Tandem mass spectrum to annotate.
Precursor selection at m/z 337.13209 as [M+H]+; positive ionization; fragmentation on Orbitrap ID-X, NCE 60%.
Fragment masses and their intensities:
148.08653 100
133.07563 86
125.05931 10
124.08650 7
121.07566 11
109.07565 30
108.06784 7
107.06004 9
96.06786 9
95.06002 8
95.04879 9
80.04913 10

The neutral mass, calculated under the [M+H]+ assumption, is 337.13209 - 1.0073 = 336.1248 Da.
Mass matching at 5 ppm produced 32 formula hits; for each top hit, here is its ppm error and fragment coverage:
C9H21N8O2PS +0.7 ppm, 100%
C12H18F2N4O5 +0.9 ppm, 100%
C15H20N4O3S -2.4 ppm, 100%
C13H14F2N8O -3.1 ppm, 97%
C15H17FN4O4 +4.3 ppm, 100%
Equally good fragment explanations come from C15H20N4O3S and C12H18F2N4O5. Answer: C15H20N4O3S, with -2.4 ppm error and RDBE 8.
Fragment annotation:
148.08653 C8H10N3+, loss of C7H11NO3S
133.07563 C8H9N2+, loss of C7H12N2O3S
121.07566 C7H9N2+, loss of C8H12N2O3S
109.07565 C6H9N2+, loss of C9H12N2O3S
107.06004 C6H7N2+, loss of C9H14N2O3S
95.04879 C6H7O+, loss of C9H14N4O2S
80.04913 C5H6N+, loss of C10H15N3O3S
For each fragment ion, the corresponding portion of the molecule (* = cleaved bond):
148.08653 *C1CN(*)CC1c1cn(C)cn1
109.07565 *CC(*)c1cn(C)cn1
107.06004 *CC(*)c1cn(C)cn1
95.04879 *Oc1cccc(*)c1
Solution: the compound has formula C15H20N4O3S and SMILES COc1cccc(S(=O)(=O)N2CC(N)C(c3cn(C)cn3)C2)c1.
Similar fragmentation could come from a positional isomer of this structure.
